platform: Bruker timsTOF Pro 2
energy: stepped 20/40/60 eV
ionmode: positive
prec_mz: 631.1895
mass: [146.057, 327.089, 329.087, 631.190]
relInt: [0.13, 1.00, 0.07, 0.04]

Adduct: [2M+Na]+
Formula: C14H16N4O2S
Precursor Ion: C28H32N8NaO4S2+
